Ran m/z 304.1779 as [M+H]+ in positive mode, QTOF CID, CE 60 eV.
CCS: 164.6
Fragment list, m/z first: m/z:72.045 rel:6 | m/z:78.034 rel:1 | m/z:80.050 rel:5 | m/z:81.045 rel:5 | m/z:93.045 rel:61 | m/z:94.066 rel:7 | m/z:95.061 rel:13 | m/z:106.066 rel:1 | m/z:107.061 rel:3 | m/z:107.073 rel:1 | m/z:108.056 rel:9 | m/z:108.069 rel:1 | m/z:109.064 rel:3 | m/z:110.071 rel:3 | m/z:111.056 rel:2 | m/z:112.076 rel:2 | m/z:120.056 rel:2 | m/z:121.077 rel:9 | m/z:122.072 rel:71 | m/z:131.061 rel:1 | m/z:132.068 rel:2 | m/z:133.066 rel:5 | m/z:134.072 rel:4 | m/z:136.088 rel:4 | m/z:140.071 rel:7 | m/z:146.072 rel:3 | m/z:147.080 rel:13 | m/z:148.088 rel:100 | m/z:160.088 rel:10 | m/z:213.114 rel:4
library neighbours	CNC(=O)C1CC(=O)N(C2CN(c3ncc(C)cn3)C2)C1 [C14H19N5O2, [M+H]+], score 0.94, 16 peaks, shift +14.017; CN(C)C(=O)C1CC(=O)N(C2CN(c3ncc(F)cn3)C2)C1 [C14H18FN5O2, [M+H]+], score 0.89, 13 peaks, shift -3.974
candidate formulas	C15H21N5O2 (+3.6 ppm), C12H25ClF3N3 (+5.7 ppm), C14H25NO6 (+8.0 ppm), C12H22F5N3 (-9.1 ppm); 16 CHNOPSFCl formulas within 10 ppm
formula	C15H21N5O2
fragments	148.088 C8H10N3+; 122.072 C6H8N3+; 93.045 C5H5N2+
smiles	Cc1cnc(N2CC(N3CC(C(=O)N(C)C)CC3=O)C2)nc1
